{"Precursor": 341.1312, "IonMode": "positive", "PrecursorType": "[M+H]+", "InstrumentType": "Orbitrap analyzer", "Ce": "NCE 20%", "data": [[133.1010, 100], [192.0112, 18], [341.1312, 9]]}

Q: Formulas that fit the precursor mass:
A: C8H20ClF3N6O3 (+0.5 ppm), C19H20N2O2S (-1.8 ppm), C14H20F4N2OS (+2.0 ppm), C11H22ClFN6OS (-2.7 ppm), C19H17F5 (-3.3 ppm); 35 CHNOPSFCl formulas within 5 ppm
Q: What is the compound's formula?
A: C19H20N2O2S
Q: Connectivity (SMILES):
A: CC(C)c1ccc(CNC(=O)CSc2nc3ccccc3o2)cc1
